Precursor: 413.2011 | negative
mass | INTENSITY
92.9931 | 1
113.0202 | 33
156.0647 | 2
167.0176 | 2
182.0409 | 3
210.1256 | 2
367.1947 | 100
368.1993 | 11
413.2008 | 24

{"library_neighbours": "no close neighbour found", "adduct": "[M+HCOO]-", "formula": "C18H26F2N4O2", "neutral_losses": "CH2O2 (formic acid from the adduct) to 367.1947", "smiles": "CC(NC(=O)NC1CCN(CC(=O)N(C)C)CC1)c1ccc(F)c(F)c1", "instrument": "Bruker timsTOF Pro 2", "collision_energy": "20/40/60 eV combined", "ccs": "218.6"}
